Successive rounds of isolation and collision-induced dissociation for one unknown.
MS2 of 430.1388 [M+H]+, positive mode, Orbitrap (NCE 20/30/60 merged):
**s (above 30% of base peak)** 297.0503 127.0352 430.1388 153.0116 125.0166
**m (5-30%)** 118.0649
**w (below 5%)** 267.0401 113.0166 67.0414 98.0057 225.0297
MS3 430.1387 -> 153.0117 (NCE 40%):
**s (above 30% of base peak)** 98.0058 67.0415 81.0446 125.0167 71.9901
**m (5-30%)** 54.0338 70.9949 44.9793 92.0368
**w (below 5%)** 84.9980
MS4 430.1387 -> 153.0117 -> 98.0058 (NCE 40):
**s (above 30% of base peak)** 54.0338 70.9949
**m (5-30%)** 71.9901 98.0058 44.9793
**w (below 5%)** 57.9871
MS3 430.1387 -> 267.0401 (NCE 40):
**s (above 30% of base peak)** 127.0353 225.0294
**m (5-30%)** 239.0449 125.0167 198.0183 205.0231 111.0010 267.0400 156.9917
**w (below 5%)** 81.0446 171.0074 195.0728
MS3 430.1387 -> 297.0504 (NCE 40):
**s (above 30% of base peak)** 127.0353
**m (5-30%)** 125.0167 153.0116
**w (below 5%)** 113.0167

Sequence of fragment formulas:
C22H22F2N3O2S+ -(C16H17F2NO)-> C6H5N2OS+ -(C2HNO)-> C4H4NS+
C22H22F2N3O2S+ -(C10H13NO)-> C12H9F2N2OS+
C22H22F2N3O2S+ -(C9H11N)-> C13H11F2N2O2S+
Based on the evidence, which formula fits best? C22H21F2N3O2S
Inferred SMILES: c1(SCC(=O)N2CCCc3ccccc32)ncc(CO)n1Cc1c(F)cccc1F
